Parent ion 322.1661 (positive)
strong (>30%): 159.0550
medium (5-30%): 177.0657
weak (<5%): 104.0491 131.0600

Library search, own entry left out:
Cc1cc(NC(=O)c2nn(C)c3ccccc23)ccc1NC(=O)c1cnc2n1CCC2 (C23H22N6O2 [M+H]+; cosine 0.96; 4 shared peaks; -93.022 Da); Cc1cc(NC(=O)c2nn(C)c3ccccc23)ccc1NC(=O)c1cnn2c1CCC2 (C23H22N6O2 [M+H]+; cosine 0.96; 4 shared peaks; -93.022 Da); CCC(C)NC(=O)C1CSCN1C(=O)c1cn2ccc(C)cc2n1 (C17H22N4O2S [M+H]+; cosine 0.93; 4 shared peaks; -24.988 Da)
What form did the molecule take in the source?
[M+H]+
Possible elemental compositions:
C18H19N5O (-0.4 ppm), C15H28FNOS2 (-2.5 ppm), C13H19F4N5 (+3.6 ppm); 13 CHNOPSFCl formulas within 5 ppm
What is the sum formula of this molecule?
C18H19N5O
Fragment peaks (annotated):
159.0550 C9H7N2O+; 104.0491 C7H6N+
Canonical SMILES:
Cn1nc(C(=O)N2CCC(Nc3cccnc3)C2)c2ccccc21
Compound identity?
N-[1-(1-METHYL-1H-INDAZOLE-3-CARBONYL)PYRROLIDIN-3-YL]PYRIDIN-3-AMINE
Instrument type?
Orbitrap ID-X
Collision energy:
NCE 60
